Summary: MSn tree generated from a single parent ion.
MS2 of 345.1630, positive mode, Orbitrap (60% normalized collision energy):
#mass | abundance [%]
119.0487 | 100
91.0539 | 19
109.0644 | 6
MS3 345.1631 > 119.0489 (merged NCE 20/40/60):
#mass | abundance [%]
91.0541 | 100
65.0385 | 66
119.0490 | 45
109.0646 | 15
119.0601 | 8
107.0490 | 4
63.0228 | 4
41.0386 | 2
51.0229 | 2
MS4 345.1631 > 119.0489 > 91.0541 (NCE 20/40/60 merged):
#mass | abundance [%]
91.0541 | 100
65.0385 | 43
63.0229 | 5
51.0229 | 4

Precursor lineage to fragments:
C19H25N2O2S+ -(C11H18N2OS)-> C8H7O+ -(CO)-> C7H7+
What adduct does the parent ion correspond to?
[M+H]+
State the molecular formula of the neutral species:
C19H24N2O2S
Molecular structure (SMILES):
Cc1ccccc1C(=O)NC(C)C(c1cccs1)N1CCOCC1
